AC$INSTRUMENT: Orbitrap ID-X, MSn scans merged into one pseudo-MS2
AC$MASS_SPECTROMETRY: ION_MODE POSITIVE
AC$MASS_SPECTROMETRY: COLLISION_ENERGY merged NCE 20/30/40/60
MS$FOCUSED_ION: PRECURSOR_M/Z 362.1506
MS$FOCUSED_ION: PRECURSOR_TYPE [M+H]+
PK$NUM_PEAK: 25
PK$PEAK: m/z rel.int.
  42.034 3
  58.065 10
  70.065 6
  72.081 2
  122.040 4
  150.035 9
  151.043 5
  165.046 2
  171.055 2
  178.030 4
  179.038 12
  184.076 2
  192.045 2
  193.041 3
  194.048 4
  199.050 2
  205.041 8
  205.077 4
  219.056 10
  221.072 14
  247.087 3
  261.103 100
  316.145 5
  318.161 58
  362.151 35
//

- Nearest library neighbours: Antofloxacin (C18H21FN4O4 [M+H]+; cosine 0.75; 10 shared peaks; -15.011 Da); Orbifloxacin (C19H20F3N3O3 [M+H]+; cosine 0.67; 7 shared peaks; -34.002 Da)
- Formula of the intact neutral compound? C18H20FN3O4
- So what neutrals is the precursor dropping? CO2 (carbon dioxide) to 318.161
- Annotated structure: CC1COc2c(N3CCN(C)CC3)c(F)cc3c(=O)c(C(=O)O)cn1c23
- What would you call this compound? Levofloxacin
- Has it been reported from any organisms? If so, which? Streptomyces hygroscopicus
